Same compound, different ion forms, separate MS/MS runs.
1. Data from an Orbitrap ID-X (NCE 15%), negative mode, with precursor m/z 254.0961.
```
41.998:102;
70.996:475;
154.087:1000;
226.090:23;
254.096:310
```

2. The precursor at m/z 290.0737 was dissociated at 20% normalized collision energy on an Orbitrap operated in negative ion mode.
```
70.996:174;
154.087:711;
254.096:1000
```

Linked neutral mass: 255.1034 from 254.0961 as [M-H]-; 255.1043 from 290.0737 as [M+Cl]-
Q: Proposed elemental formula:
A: C11H17N3O2S
Q: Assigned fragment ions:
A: from the [M-H]- precursor, 154.087 C8H12NO2-, 41.998 CNO-
Q: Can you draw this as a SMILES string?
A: Cc1nnsc1C(=O)NCC1(O)CCCCC1
